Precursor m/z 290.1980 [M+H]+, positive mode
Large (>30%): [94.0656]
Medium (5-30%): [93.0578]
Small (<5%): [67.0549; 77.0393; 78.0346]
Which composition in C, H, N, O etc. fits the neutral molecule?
C15H23N5O
Predicted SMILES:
Cn1cccc1CN1CCCC(O)(Cc2nncn2C)C1
Exam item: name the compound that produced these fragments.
1-[(1-methyl-1H-pyrrol-2-yl)methyl]-3-[(4-methyl-4H-1,2,4-triazol-3-yl)methyl]piperidin-3-ol
Instrument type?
Bruker timsTOF Pro 2
Energy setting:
60 eV
CCS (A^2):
165.7
